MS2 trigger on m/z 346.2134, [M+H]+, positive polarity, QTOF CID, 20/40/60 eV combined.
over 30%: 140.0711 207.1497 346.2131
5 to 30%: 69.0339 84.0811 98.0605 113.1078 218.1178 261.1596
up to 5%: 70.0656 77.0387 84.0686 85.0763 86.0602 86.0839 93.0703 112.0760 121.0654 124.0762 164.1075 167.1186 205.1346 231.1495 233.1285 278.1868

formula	C19H27N3O3
smiles	O=C(NCCC(=O)N1CCN(CCOc2ccccc2)CC1)C1CC1
